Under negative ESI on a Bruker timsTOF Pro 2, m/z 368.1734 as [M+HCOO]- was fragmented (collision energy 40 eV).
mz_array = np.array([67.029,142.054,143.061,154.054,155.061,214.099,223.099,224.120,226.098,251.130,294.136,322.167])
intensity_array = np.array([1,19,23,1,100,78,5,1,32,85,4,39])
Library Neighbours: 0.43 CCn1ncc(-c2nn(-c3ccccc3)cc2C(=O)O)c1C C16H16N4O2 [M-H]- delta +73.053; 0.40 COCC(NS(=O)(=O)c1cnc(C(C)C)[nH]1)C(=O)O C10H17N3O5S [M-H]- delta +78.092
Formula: C18H21N5O
Fragments: 322.167 C18H20N5O-; 251.130 C15H15N4-; 226.098 C13H12N3O-; 214.099 C12H12N3O-; 155.061 C10H7N2-
Smiles: CCNC(=O)c1cc(NCc2ccnn2CC)nc2ccccc12
